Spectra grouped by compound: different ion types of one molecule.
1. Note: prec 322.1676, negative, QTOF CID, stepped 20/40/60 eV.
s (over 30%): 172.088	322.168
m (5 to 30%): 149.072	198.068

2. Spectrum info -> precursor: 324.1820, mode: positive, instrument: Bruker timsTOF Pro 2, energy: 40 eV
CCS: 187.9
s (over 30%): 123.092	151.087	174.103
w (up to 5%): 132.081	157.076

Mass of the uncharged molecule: 323.1749 from 322.1676 as [M-H]-; 323.1747 from 324.1820 as [M+H]+.
FORMULA: C18H21N5O
FRAGMENTS: from the [M-H]- precursor, 198.068 C11H8N3O-; 172.088 C10H10N3-; 149.072 C8H9N2O-
SMILES: Cc1ccccc1-c1cc(NC(=O)Cc2c(C)nn(C)c2C)[nH]n1
